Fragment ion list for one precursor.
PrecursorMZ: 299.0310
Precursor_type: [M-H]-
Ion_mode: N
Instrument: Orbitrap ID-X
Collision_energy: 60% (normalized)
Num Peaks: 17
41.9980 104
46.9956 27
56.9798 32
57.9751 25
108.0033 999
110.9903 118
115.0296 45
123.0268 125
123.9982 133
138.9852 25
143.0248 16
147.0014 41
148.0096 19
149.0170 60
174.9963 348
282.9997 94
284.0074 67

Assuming [M-H]-, what neutral mass results? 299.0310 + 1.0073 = 300.0383 Da.
Within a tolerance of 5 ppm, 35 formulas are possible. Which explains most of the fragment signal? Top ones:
C12H10F2N2O3S +0.9 ppm, 93%
C15H12N2OS2 -2.8 ppm, 99%
C9H11F3N2O4S -3.0 ppm, 96%
Taking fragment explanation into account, C15H12N2OS2 ranks highest (-2.8 ppm; RDBE 11).
Working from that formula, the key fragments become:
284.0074 C14H8N2OS2-, loss of a methyl radical (CH3)
282.9997 C14H7N2OS2-, loss of CH4
174.9963 C8H3N2OS-, loss of C7H8S
149.0170 C7H5N2S-, loss of C8H6OS
123.0268 C7H7S-, loss of C8H4N2OS
108.0033 C6H4S-, loss of C9H7N2OS
41.9980 CNO-, loss of C14H11NS2; cyanate
Annotated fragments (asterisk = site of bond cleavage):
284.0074 *Sc1cccc(C(=O)Nc2ccc3scnc3c2)c1
282.9997 *Sc1cccc(C(=O)Nc2ccc3scnc3c2)c1
174.9963 *C(=O)Nc1ccc2scnc2c1
149.0170 *Nc1ccc2scnc2c1
So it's CSc1cccc(C(=O)Nc2ccc3scnc3c2)c1, which fits C15H12N2OS2.
